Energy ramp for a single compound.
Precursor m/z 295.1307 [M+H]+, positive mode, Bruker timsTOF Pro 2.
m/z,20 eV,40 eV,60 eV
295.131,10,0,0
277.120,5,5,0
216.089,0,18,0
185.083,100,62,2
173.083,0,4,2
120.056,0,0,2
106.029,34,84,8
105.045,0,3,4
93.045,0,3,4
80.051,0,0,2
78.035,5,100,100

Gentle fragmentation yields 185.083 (C10H9N4+) as the main ion, while stronger fragmentation makes 78.035 (C5H4N+) the main ion.
fragments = 216.089 C10H10N5O+, 185.083 C10H9N4+, 106.029 C6H4NO+, 78.035 C5H4N+
formula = C15H14N6O
smiles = Cc1ccc(-n2nc(C)cc2NC(=O)c2cccnc2)nn1
name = N-[3-methyl-1-(6-methylpyridazin-3-yl)-1H-pyrazol-5-yl]pyridine-3-carboxamide
